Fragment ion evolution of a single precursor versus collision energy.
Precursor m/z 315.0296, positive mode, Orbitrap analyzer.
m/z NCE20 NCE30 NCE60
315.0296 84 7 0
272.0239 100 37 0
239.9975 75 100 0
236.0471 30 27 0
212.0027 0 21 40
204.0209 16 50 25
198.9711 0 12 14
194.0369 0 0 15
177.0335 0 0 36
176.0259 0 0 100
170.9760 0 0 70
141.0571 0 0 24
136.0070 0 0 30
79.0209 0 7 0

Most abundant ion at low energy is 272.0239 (C12H12Cl2NO2+); at high energy it is 176.0259 (C10H7ClN+).
Q: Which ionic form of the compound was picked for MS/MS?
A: [M+H]+
Q: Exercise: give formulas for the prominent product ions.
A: 272.0239 C12H12Cl2NO2+, 239.9975 C11H8Cl2NO+, 236.0471 C12H11ClNO2+, 212.0027 C10H8Cl2N+, 204.0209 C11H7ClNO+, 176.0259 C10H7ClN+
Q: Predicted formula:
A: C13H12Cl2N2O3
Q: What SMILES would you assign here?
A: COC(=O)C1=C(C)NC(=O)NC1c1c(Cl)cccc1Cl
